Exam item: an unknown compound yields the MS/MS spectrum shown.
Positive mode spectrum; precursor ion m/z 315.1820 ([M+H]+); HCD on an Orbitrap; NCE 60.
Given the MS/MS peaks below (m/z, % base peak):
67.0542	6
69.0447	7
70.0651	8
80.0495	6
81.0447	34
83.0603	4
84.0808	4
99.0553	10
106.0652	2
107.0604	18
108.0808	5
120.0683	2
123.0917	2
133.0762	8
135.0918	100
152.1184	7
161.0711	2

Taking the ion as [M+H]+, the neutral mass is 315.1820 - 1.0073 = 314.1747 Da.
14 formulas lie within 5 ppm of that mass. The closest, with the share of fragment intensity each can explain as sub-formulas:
C10H22N10S -0.8 ppm, 95%
C17H22N4O2 +1.4 ppm, 100%
C14H23FN4O3 -2.2 ppm, 99%
C15H27N2O3P -3.8 ppm, 96%
The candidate C17H22N4O2 wins on explained fragment intensity; error +1.4 ppm, RDBE 9.
Major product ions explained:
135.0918 C8H11N2+, loss of C9H12N2O2
133.0762 C8H9N2+, loss of C9H14N2O2
107.0604 C6H7N2+, loss of C11H16N2O2
99.0553 C4H7N2O+, loss of C13H16N2O
81.0447 C4H5N2+, loss of C13H18N2O2
Each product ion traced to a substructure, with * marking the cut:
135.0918 *CCCCC(*)c1ccn[nH]1
133.0762 *CCCCC(*)c1ccn[nH]1
107.0604 *CCC(*)c1ccn[nH]1
81.0447 *C(*)c1ccn[nH]1
The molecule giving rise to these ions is [nH]1nccc1C1CCCCN1C(=O)Nc1cccc(COC)c1 (C17H22N4O2).
